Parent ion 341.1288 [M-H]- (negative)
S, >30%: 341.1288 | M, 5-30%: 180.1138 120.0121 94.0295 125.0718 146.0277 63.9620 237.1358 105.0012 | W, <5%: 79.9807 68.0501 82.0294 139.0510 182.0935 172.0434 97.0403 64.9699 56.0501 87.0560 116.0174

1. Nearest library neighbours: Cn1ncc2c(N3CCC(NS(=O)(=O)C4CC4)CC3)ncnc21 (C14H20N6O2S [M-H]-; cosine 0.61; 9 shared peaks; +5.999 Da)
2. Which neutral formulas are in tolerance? C14H22N4O4S (-0.3 ppm), C17H19ClN6 (+0.3 ppm), C11H20F2N4O6 (+2.9 ppm), C15H18N8S (-4.2 ppm); 33 CHNOPSFCl formulas within 5 ppm
3. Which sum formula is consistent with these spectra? C14H22N4O4S
4. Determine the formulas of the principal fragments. 180.1138 C9H14N3O-, 146.0277 C5H8NO2S-, 120.0121 C3H6NO2S-
5. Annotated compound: N-[1-(1,3-dimethyl-2,4-dioxo-1,2,3,4-tetrahydropyrimidin-5-yl)piperidin-4-yl]cyclopropanesulfonamide
6. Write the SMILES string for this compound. Cn1cc(N2CCC(NS(=O)(=O)C3CC3)CC2)c(=O)n(C)c1=O
7. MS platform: Orbitrap ID-X
8. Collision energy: stepped or merged NCE 20/45/60
